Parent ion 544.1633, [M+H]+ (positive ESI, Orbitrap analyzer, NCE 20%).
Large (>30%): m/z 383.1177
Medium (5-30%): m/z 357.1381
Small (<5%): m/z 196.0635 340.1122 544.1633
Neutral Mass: 543.1552
Formula: C26H24F3N5O3S
Fragments: 383.1177 C19H19N4O3S+, 357.1381 C18H21N4O2S+
Rdbe: 16
Groups: sulfonamide; urea; benzene ring; pyrazole; trifluoromethyl
Name: PTUPB
Smiles: NS(=O)(=O)c1ccc(-n2nc(CCCNC(=O)Nc3ccc(C(F)(F)F)cc3)cc2-c2ccccc2)cc1
